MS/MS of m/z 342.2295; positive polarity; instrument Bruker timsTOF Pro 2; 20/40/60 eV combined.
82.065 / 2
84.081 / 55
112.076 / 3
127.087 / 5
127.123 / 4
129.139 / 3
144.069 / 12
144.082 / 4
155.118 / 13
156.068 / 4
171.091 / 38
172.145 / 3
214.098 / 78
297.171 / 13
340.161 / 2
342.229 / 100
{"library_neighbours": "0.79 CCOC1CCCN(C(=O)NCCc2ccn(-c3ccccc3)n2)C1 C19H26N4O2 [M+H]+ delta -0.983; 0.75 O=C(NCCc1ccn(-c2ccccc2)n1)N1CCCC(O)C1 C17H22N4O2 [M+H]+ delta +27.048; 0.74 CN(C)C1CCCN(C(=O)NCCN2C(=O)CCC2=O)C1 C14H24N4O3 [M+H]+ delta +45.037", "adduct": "[M+H]+", "candidate_formulas": "C19H27N5O (+1.9 ppm), C15H32FNO6 (+2.5 ppm), C18H32ClN3O (-3.4 ppm), C14H33FN3O3P (-6.3 ppm), C13H32ClN5O3 (+8.4 ppm); 18 CHNOPSFCl formulas within 10 ppm", "formula": "C19H27N5O", "smiles": "CC(NC(=O)N1CCCC(N(C)C)C1)c1cccc(-n2ccnc2)c1"}
